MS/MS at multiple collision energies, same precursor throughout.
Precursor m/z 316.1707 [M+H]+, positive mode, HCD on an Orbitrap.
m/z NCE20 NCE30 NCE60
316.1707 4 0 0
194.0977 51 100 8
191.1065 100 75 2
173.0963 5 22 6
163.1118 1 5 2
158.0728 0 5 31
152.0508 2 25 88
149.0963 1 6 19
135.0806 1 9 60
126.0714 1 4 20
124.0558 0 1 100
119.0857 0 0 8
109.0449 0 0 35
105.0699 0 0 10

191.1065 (C12H15O2+) is most intense at low collision energy but is overtaken by 124.0558 (C7H7FN+) at high collision energy.
Q: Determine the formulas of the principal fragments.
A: 194.0977 C11H13FNO+; 191.1065 C12H15O2+; 173.0963 C12H13O+; 158.0728 C11H10O+; 152.0508 C8H7FNO+; 149.0963 C10H13O+; 135.0806 C9H11O+; 126.0714 C7H9FN+
Q: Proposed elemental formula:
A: C19H22FNO2
Q: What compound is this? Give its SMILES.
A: c1(C)c(F)cccc1NC(=O)CCCc1ccc(OC)cc1C
